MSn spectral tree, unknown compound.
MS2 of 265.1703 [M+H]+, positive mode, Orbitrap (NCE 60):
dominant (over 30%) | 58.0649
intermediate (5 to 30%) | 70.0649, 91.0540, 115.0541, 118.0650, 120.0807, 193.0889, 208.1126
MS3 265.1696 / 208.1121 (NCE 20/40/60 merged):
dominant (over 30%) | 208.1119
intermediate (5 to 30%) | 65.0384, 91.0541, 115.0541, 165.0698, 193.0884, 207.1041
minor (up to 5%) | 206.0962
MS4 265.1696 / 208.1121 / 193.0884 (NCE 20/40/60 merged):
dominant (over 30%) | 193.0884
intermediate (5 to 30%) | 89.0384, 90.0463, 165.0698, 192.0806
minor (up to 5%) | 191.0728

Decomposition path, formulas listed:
C18H21N2+, minus C3H7N gives C15H14N+, minus CH3 gives C14H11N+
formula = C18H20N2
smiles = CN1CCN2c3ccccc3Cc3ccccc3C2C1
name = mianserin
